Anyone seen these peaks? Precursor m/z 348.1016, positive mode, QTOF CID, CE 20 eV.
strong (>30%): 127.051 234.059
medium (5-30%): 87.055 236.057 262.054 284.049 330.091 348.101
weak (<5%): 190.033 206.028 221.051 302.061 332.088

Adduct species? [M+H]+. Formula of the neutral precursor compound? C16H17N3O4S. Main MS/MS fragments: 330.091 C16H16N3O3S+, 284.049 C14H10N3O2S+, 262.054 C13H12NO3S+, 234.059 C12H12NO2S+, 127.051 C5H7N2O2+, 87.055 C3H7N2O+. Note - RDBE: 10. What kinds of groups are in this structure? ester; amide; imide; aniline nitrogen; urea; benzene ring; thiophene. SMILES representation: CCOC(=O)c1cc2cc(NCC(=O)N3CCNC3=O)ccc2s1. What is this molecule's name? ethyl 5-{[2-oxo-2-(2-oxoimidazolidin-1-yl)ethyl]amino}-1-benzothiophene-2-carboxylate.
